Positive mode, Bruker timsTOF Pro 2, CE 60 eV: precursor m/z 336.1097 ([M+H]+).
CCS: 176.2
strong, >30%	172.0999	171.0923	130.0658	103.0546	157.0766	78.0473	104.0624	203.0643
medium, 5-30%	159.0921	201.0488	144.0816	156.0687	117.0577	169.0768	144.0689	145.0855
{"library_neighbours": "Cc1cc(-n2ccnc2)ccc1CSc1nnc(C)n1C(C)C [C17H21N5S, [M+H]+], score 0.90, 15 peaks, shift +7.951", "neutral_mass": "335.1016", "formula": "C15H15F2N5S", "rdbe": "10", "smiles": "Cc1cc(-n2ccnc2)ccc1CSc1nnc(C(F)F)n1C"}
